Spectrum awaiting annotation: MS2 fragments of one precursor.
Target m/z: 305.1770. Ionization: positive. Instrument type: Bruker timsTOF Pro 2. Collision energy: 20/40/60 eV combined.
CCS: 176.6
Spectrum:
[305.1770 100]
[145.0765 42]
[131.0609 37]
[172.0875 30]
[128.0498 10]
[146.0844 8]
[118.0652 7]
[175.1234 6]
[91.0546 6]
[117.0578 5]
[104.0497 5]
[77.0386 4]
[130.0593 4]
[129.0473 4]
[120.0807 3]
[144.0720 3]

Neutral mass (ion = [M+H]+): 305.1770 - 1.0073 = 304.1697 Da.
A 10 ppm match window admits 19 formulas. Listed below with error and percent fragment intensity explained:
C16H21FN4O -0.7 ppm, 94%
C18H25ClN2 -3.0 ppm, 77%
C19H20N4 +3.0 ppm, 92%
C16H24N4S -8.0 ppm, 94%
Tie-break: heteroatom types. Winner C19H20N4 (+3.0 ppm, RDBE 12); runner-up C16H24N4S needs more element kinds.
The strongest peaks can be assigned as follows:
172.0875 C10H10N3+, loss of C9H11N
146.0844 C9H10N2+, loss of C10H11N2
145.0765 C9H9N2+, loss of C10H12N2
131.0609 C8H7N2+, loss of C11H14N2
128.0498 C9H6N+, loss of C10H15N3
Portions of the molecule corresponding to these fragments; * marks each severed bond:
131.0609 *c1ncnc2ccccc12
The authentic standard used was 4-[4-(2-methylphenyl)piperazin-1-yl]quinazoline, C19H20N4, SMILES Cc1ccccc1N1CCN(c2ncnc3ccccc23)CC1.
